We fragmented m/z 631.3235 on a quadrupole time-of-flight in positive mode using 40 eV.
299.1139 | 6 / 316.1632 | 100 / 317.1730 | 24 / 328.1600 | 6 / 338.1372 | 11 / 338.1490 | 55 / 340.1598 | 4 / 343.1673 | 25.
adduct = [2M+H]+
formula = C17H21N3O3
